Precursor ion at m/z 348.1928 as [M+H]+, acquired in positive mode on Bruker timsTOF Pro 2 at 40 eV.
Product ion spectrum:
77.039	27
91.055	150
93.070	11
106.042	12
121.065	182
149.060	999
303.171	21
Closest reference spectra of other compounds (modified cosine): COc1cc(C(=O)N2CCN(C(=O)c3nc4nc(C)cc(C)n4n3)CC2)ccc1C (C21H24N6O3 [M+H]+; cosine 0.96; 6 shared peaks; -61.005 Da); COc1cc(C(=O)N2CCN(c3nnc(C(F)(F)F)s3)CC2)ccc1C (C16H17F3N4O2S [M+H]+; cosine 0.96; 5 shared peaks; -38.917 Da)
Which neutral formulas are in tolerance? C17H30ClNO4 (-2.3 ppm), C18H25N3O4 (+2.9 ppm), C15H29N3O4S (-6.8 ppm), C11H22FN9O3 (+7.4 ppm); 35 CHNOPSFCl formulas within 10 ppm
Proposed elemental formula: C18H25N3O4
Determine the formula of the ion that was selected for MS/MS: C18H26N3O4+
Formula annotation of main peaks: 149.060 C9H9O2+, 121.065 C8H9O+, 91.055 C7H7+
The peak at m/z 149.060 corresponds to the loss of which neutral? C9H17N3O2
Structure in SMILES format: COc1cc(C(=O)N2CCN(C3(C(N)=O)CCOC3)CC2)ccc1C
